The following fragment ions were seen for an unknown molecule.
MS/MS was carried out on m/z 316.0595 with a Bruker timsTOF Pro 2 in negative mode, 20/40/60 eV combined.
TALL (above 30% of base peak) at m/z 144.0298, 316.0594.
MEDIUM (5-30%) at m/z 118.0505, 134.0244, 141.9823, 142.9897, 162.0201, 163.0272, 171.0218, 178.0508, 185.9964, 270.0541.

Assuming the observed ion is [M-H]-, M is 316.0595 + 1.0073 = 317.0668 Da.
For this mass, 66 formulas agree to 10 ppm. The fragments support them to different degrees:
C13H16ClNO6 +0.5 ppm, 100%
C12H16NO7P +1.1 ppm, 100%
C13H12N5O3P -3.2 ppm, 100%
C13H16ClNO6 and C12H16NO7P explain the fragments about equally well. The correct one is C13H16ClNO6 (+0.5 ppm, RDBE 6).
Peak-by-peak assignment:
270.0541 C12H13ClNO4-, loss of formic acid (or H2O + CO) (CH2O2)
171.0218 C8H8ClO2-, loss of C5H7NO4
163.0272 C8H5NO3-, loss of C5H10ClO3
162.0201 C8H4NO3-, loss of C5H11ClO3
144.0298 C5H6NO4-, loss of C8H9ClO2
142.9897 C6H4ClO2-, loss of C7H11NO4
141.9823 C6H3ClO2-, loss of C7H12NO4
134.0244 C7H4NO2-, loss of C6H11ClO4
118.0505 C4H8NO3-, loss of C9H7ClO3
Fragment-to-structure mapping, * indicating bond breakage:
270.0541 *C(C)(O)CNC(=O)c1cc(Cl)c(O)c(OCC)c1
171.0218 *c1cc(Cl)c(O)c(OCC)c1
144.0298 *C(=O)NCC(C)(O)C(=O)O
142.9897 *Oc1cc(*)cc(Cl)c1O
The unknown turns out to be 3-[(3-chloro-5-ethoxy-4-hydroxyphenyl)formamido]-2-hydroxy-2-methylpropanoic acid; its formula is C13H16ClNO6 and its SMILES is CCOc1cc(C(=O)NCC(C)(O)C(=O)O)cc(Cl)c1O.
